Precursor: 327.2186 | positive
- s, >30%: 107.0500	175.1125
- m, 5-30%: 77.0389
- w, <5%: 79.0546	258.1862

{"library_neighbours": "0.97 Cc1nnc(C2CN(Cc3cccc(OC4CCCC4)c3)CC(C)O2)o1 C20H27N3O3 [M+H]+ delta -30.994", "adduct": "[M+H]+", "formula": "C19H26N4O", "diagnostic_ions": "77.0389 = phenyl", "smiles": "c1cc(CN2CCC(n3cncn3)CC2)cc(OC2CCCC2)c1", "instrument": "Bruker timsTOF Pro 2", "collision_energy": "40 eV", "ccs": "184.8"}
